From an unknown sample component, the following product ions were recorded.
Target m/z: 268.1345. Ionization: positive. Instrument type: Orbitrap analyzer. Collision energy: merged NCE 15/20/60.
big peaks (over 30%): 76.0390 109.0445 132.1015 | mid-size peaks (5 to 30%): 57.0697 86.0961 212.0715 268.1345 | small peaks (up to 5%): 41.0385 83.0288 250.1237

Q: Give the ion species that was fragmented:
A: [M+H]+
Q: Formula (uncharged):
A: C14H18FNO3
Q: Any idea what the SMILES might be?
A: OC(=O)CN(C(=O)Cc1ccccc1F)C(C)CC
